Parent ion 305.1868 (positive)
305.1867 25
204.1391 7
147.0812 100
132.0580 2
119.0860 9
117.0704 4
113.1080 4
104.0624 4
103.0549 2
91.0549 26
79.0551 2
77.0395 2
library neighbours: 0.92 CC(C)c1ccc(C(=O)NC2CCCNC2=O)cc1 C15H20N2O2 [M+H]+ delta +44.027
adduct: [M+H]+
neutral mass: 304.1787
candidate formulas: C17H24N2O3 (+2.7 ppm), C15H26F2N2S (+3.4 ppm), C15H21FN6 (-5.4 ppm); 16 CHNOPSFCl formulas within 10 ppm
formula: C17H24N2O3
fragments: 147.0812 C10H11O+, 119.0860 C9H11+, 91.0549 C7H7+
diagnostic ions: 91.0549 = benzyl/tropylium
smiles: CC(C)c1ccc(C(=O)N2CCCN(CC(=O)O)CC2)cc1
name: 2-{4-[4-(propan-2-yl)benzoyl]-1,4-diazepan-1-yl}acetic acid
instrument: Bruker timsTOF Pro 2
collision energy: stepped 20/40/60 eV
ccs: 176.8
